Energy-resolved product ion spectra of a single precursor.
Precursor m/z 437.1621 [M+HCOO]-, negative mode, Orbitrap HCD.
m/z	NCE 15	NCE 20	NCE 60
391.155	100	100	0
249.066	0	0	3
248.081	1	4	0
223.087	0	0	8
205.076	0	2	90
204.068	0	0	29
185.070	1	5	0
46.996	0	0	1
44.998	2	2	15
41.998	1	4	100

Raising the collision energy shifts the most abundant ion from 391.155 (C25H19N4O-) to 41.998 (CNO-).
{"fragments": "391.155 C25H19N4O-, 205.076 C14H9N2-, 41.998 CNO-", "formula": "C25H20N4O", "class": "Quinoline carboxamides", "smiles": "O=C(NCCc1c[nH]c2ccccc12)c1cc(-c2ccncc2)nc2ccccc12"}
